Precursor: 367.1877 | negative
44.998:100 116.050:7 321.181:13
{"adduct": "[M+HCOO]-", "formula": "C17H26N2O4", "fragments": "321.181 C17H25N2O4-, 116.050 C8H6N-", "smiles": "COCC(O)CN(CCO)CC(O)Cn1ccc2ccccc21", "name": "1-[(2-HYDROXY-3-METHOXYPROPYL)(2-HYDROXYETHYL)AMINO]-3-(1H-INDOL-1-YL)PROPAN-2-OL", "instrument": "Orbitrap ID-X", "collision_energy": "NCE 20"}
